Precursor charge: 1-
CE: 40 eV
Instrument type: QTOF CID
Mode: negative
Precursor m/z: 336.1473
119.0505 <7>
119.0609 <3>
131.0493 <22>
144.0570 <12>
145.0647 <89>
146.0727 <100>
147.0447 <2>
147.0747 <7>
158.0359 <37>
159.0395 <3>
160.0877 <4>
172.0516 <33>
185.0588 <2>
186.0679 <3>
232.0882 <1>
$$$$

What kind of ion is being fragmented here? [M-H]-. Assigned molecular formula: C18H19N5O2. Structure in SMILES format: COc1ccccc1CCC(=O)Nc1ccc(C)c(-n2cnnn2)c1.
